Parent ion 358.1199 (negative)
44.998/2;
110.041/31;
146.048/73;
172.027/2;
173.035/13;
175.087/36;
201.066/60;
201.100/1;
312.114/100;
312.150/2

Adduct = [M+HCOO]-
Candidate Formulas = C12H19N5O3S (+2.7 ppm), C17H16FN3O2 (-3.1 ppm), C8H18F2N7O2P (-3.4 ppm), C18H20NO2P (-4.7 ppm); 20 CHNOPSFCl formulas within 5 ppm
Formula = C17H16FN3O2
Precursor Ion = C18H17FN3O4-
Groups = lactam; urea; benzene ring; aryl fluoride
Smiles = CCN1C(=O)Cc2cc(NC(=O)Nc3ccc(F)cc3)ccc21
Instrument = Orbitrap ID-X
Collision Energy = stepped or merged NCE 15/20/60
